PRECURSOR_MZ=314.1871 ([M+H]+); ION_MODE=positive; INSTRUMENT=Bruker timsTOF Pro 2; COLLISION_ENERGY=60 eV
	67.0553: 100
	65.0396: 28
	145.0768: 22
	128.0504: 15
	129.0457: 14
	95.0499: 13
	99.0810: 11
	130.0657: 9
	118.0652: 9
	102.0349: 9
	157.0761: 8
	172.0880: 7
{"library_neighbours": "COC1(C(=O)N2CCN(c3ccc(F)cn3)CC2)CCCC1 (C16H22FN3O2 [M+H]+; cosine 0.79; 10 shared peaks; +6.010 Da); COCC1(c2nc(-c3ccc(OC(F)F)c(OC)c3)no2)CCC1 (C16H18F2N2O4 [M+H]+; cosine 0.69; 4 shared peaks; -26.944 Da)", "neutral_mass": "313.1790", "formula": "C18H23N3O2", "rdbe": "9", "smiles": "c1ccc(C#N)c(N2CCN(C(=O)C3(COC)CCC3)CC2)c1"}
